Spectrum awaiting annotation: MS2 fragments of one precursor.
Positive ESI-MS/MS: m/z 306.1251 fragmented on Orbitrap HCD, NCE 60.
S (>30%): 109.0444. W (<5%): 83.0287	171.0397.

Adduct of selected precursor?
[M+H]+
Neutral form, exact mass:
305.1176
Ion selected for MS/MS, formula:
C15H17FN3O3+
Fragment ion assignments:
109.0444 C7H6F+
Assignment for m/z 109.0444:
C7H6F+
Interpret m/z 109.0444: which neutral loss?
C8H11N3O3
Which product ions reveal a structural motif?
109.0444 = fluorobenzyl
What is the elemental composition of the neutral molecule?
C15H16FN3O3
What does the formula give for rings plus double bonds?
9
Which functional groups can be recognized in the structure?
ester, amide, benzene ring, pyrazole, aryl fluoride
What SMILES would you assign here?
CCOC(=O)c1cc(C(=O)NCc2cccc(F)c2)nn1C
